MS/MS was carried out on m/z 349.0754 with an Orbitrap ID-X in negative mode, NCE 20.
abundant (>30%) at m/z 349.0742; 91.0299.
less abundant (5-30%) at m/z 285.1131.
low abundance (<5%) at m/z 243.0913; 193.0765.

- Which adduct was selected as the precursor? [M-H]-
- Formula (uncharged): C18H14N4O2S
- Please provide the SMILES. N#Cc1ccc(-c2ccc(S(=O)(=O)Nc3cccc(N)n3)cc2)cc1
